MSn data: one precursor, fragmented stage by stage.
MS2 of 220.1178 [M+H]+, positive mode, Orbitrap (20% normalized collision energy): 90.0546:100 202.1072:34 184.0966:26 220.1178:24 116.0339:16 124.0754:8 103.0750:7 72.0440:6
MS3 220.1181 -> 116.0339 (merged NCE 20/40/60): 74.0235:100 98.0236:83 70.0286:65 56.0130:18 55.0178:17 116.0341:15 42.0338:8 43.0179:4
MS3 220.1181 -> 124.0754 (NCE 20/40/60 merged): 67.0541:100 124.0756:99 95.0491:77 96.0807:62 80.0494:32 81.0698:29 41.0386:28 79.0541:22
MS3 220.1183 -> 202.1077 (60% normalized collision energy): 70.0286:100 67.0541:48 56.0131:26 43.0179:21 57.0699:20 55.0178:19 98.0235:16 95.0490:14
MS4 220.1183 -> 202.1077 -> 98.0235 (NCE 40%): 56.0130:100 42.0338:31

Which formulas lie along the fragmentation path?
C9H18NO5+ -(C5H12O2)-> C4H6NO3+
C9H18NO5+ -(C2H8O4)-> C7H10NO+
C9H18NO5+ -(H2O)-> C9H16NO4+ -(C5H12O2)-> C4H4NO2+
{"formula": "C9H17NO5", "class": "Alcohols and polyols", "smiles": "C(O)C(C)(C)C(O)C(=O)NCCC(=O)O", "name": "pantothenic acid"}
